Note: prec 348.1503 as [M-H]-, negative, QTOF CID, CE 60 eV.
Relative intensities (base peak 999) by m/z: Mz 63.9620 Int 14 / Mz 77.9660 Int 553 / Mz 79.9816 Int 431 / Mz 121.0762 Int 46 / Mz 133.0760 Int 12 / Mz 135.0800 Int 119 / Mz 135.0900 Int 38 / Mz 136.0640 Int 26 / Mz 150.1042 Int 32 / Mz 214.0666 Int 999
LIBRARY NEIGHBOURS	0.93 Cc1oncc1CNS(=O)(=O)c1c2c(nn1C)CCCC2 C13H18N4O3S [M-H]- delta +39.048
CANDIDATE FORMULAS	C16H23N5O2S (+0.9 ppm), C11H18F3N9O (-3.0 ppm), C21H20FN3O (-4.2 ppm), C11H23F4N5OS (+4.7 ppm), C12H24F4N3O2P (+9.6 ppm); 51 CHNOPSFCl formulas within 10 ppm
FORMULA	C16H23N5O2S
FRAGMENTS	150.1042 C8H12N3-; 121.0762 C7H9N2-; 79.9816 H2NO2S-; 77.9660 NO2S-
SMILES	Cn1nc2c(c1S(=O)(=O)NCc1cnn3c1CCCC3)CCCC2
